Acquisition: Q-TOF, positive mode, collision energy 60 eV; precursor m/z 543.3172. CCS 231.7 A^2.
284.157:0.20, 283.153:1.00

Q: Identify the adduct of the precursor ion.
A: [2M+Na]+
Q: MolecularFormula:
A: C14H20N4O
Q: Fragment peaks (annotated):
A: 283.153 C14H20N4NaO+
